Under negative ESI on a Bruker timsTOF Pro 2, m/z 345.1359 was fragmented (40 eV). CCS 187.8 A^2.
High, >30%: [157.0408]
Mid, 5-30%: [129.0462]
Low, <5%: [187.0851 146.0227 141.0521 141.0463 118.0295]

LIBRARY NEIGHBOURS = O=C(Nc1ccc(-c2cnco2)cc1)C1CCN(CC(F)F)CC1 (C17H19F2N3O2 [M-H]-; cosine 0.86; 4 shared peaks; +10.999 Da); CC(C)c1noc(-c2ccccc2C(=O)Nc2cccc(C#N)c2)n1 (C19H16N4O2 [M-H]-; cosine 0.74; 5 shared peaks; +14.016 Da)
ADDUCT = [M-H]-
FORMULA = C20H18N4O2
SMILES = CC(C)c1noc(-c2ccccc2C(=O)Nc2ccc(CC#N)cc2)n1
